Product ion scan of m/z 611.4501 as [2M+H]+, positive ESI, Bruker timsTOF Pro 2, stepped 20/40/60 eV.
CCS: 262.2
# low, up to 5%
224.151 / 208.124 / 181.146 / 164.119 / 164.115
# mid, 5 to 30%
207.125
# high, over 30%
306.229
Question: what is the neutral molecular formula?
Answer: C16H27N5O
Question: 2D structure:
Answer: CC(C)c1nnc2n1CC(NC(=O)NC1CCCCC1)CC2
Question: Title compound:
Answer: 1-cyclohexyl-3-[3-(propan-2-yl)-5H,6H,7H,8H-[1,2,4]triazolo[4,3-a]pyridin-6-yl]urea
